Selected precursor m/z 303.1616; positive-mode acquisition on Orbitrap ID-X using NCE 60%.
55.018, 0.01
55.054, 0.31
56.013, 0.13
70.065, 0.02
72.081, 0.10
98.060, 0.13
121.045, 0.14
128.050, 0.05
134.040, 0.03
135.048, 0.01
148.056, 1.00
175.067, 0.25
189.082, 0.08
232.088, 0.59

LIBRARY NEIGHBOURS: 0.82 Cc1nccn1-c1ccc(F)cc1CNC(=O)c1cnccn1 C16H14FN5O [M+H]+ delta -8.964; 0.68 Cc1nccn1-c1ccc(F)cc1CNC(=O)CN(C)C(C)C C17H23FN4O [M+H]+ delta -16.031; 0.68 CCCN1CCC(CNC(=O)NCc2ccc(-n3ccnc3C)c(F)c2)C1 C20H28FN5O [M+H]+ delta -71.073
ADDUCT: [M+H]+
CANDIDATE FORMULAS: C16H19FN4O (+0.1 ppm), C12H24F2O6 (+0.8 ppm), C8H21ClF2N8 (-0.8 ppm), C16H27FS2 (+1.7 ppm); 11 CHNOPSFCl formulas within 5 ppm
FORMULA: C16H19FN4O
FRAGMENTS: 232.088 C12H11FN3O+, 175.067 C10H8FN2+, 98.060 C5H8NO+, 56.013 C2H2NO+, 55.054 C4H7+
GROUPS: urea, benzene ring, pyrrolidine, imidazole, aryl fluoride
SMILES: C1CCN(C(=O)NCc2cc(F)ccc2-n2ccnc2C)C1
